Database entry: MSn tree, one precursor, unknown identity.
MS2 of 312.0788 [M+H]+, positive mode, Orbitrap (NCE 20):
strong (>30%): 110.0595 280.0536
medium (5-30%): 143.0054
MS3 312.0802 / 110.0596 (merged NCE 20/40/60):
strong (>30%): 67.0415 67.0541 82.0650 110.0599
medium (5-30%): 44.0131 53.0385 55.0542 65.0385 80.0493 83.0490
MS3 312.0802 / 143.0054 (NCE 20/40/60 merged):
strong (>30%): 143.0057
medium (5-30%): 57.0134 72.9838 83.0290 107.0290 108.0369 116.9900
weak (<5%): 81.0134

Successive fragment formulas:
C15H16ClFNO3+, minus C9H8ClFO2 gives C6H8NO+
C15H16ClFNO3+, minus C8H11NO3 gives C7H5ClF+
- Anyone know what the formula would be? C15H15ClFNO3
- Translate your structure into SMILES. COC(CNC(=O)Cc1c(F)cccc1Cl)c1ccco1
